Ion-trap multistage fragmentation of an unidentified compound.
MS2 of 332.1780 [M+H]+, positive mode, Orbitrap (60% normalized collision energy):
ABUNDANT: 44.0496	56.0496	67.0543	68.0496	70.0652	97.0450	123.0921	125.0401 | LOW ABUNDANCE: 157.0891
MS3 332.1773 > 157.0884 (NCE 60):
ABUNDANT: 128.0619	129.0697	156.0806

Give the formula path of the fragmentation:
C18H23FN3O2+ -(C7H12FN2O2)-> C11H11N+
formula	C18H22FN3O2
smiles	N#CC1CCC(N2CCN(C(=O)COc3ccc(F)cc3)CC2)C1
